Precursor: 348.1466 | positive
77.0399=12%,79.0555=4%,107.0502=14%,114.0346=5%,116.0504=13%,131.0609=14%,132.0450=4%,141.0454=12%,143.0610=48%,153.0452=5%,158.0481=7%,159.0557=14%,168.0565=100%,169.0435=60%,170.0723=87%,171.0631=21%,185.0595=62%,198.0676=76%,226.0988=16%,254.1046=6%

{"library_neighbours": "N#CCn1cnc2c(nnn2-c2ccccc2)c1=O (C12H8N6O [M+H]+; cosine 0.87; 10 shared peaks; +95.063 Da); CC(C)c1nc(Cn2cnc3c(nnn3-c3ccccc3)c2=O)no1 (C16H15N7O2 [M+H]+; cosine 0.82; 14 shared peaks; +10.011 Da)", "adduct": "[M+H]+", "neutral_mass": "347.1382", "formula": "C19H17N5O2", "rdbe": "14", "smiles": "O=c1c2nnn(-c3ccccc3)c2ncn1CCCOc1ccccc1", "instrument": "Bruker timsTOF Pro 2", "collision_energy": "40 eV", "ccs": "174.3"}
